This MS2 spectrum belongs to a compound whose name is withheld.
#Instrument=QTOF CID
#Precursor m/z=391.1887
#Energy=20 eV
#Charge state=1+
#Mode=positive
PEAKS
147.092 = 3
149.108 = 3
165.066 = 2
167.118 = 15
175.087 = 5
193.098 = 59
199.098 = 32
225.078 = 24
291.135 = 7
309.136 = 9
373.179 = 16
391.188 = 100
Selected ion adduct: [M+H]+. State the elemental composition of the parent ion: C21H23N6O2+. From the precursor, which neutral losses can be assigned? H2O (water) to 373.179. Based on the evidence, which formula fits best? C21H22N6O2. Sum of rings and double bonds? 14. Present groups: amide; nitrile; benzene ring; pyrazole. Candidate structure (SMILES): Cc1cc(NC(=O)C2CCCOC2c2ccnn2C)nn1-c1cccc(C#N)c1.
